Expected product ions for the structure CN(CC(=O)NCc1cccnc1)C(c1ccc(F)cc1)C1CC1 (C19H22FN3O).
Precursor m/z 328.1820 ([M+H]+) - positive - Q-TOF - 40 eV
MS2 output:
{109.045, 0.84}, {121.045, 0.04}, {128.062, 0.03}, {129.070, 0.16}, {134.053, 0.13}, {147.061, 0.11}, {149.077, 1.00}
CCS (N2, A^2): 178.8
